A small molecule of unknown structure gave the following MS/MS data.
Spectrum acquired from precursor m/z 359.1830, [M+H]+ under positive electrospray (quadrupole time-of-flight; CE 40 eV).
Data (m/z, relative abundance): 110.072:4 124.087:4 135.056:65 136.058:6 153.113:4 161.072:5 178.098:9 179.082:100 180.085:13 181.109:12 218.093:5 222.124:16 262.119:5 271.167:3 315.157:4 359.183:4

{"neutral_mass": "358.1753", "precursor_ion": "C17H23N6O3+", "fragments": "262.119 C13H16N3O3+, 222.124 C11H16N3O2+, 218.093 C11H12N3O2+, 181.109 C8H13N4O+, 179.082 C9H11N2O2+, 178.098 C9H12N3O+, 161.072 C9H9N2O+, 135.056 C7H7N2O+", "formula": "C17H22N6O3", "rdbe": "10", "groups": "amide; lactam; piperazine; pyrazole", "smiles": "CC1Cc2c(C(=O)N3CCN(c4cnn(C)c4)C(=O)C3)n[nH]c2C(C)O1"}
